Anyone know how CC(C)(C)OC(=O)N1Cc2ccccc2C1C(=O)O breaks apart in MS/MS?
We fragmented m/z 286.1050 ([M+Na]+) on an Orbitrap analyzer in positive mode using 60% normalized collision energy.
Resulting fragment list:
68.0127|7 (C3H2NO+); 174.0910|4 (C11H12NO+); 201.0393|3 (C9H8NNaO3+); 214.0474|7 (C10H9NNaO3+); 230.0423|4 (C10H9NNaO4+); 242.0424|100; 256.0585|4 (C12H11NNaO4+); 258.0736|4 (C12H13NNaO4+)
